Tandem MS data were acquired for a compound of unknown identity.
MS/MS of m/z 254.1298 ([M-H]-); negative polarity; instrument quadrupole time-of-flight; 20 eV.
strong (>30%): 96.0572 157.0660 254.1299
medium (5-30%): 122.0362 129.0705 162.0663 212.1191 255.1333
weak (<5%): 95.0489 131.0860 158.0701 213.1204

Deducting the [M-H]- adduct from the precursor gives 254.1298 + 1.0073 = 255.1371 Da.
Accurate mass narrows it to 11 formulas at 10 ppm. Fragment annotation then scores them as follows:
C15H17N3O -0.3 ppm, 90%
C10H17F4N3 +4.8 ppm, 85%
C12H18FN3O2 -4.8 ppm, 65%
C8H14FN9 +5.7 ppm, 78%
C13H22NO2P -6.8 ppm, 61%
Note: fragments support C15H17N3O best. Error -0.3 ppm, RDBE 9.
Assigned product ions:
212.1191 C13H14N3-, loss of C2H2O
162.0663 C8H8N3O-, loss of C7H8
157.0660 C11H9O-, loss of C4H7N3
129.0705 C10H9-, loss of C5H7N3O
122.0362 C5H4N3O-, loss of C10H12
96.0572 C4H6N3-, loss of C11H10O
Proposed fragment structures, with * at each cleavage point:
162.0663 *c1cc(NC(=O)CC2CC2*)[nH]n1
157.0660 *C(=O)CC1CC1c1ccccc1
129.0705 *CC1CC1c1ccccc1
122.0362 *C(=O)Nc1cc(C)n[nH]1
Structure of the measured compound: N-(3-methyl-1H-pyrazol-5-yl)-2-[(1S,2R)-2-phenylcyclopropyl]acetamide, C15H17N3O, Cc1cc(NC(=O)CC2CC2c2ccccc2)[nH]n1.
